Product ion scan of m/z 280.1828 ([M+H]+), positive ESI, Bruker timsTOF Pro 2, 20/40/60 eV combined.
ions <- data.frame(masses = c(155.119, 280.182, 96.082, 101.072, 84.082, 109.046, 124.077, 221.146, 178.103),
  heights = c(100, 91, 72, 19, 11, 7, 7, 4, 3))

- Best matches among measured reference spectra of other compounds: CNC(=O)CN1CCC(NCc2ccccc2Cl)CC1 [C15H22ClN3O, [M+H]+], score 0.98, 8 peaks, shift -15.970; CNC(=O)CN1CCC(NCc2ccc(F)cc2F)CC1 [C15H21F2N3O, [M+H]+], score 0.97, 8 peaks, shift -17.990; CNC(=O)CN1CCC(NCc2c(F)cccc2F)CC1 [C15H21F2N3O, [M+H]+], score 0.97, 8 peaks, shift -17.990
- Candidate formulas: C17H26ClN (+0.5 ppm), C15H22FN3O (+3.0 ppm), C18H21N3 (+7.1 ppm), C10H25N5O2S (+9.4 ppm); 10 CHNOPSFCl formulas within 10 ppm
- Write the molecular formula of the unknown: C15H22FN3O
- Molecular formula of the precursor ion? C15H23FN3O+
- Annotate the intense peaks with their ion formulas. 155.119 C8H15N2O+; 109.046 C7H6F+; 101.072 C4H9N2O+; 96.082 C6H10N+; 84.082 C5H10N+
- Report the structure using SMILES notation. CNC(=O)CN1CCC(NCc2ccccc2F)CC1
